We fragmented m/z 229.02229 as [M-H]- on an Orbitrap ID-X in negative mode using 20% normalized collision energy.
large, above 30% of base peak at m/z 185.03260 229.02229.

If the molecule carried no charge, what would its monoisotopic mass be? 230.0303
Precursor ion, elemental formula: C9H4F3N2O2-
Label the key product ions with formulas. 185.03260 C8H4F3N2-
How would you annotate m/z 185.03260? C8H4F3N2-
Molecular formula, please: C9H5F3N2O2
Double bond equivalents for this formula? 7
What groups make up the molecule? carboxylic acid; benzene ring; imidazole; trifluoromethyl
Enter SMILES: O=C(O)c1ccc2nc(C(F)(F)F)[nH]c2c1
